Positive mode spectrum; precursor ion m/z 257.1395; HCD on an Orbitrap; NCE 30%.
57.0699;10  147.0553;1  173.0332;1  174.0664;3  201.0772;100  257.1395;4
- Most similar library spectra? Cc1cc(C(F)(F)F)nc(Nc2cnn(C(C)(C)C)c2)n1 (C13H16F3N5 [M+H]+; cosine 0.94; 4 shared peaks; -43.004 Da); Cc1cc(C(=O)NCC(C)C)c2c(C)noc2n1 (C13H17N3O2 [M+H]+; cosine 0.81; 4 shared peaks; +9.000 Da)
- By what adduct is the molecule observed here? [M+H]+
- Assigned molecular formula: C14H16N4O
- Assign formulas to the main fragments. 201.0772 C10H9N4O+; 57.0699 C4H9+
- Contained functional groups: benzene ring, imidazole, pyrazole
- Structure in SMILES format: CC(C)(C)n1cc(-c2cccc3[nH]c(=O)[nH]c23)cn1
